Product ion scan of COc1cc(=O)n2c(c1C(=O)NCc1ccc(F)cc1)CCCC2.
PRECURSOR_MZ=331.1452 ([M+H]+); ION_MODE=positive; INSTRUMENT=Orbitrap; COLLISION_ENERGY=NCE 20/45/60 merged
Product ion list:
{"msms": {"331.1451": [100, "C18H20FN2O3+"], "206.0810": [61, "C11H12NO3+"], "178.0499": [27, "C9H8NO3+"], "109.0447": [25, "C7H6F+"], "148.0757": [6, "C9H10NO+"], "122.0963": [5, "C8H12N+"], "178.0863": [3, "C10H12NO2+"], "150.0550": [3, "C8H8NO2+"], "180.1020": [2, "C10H14NO2+"], "150.0913": [2, "C9H12NO+"]}}
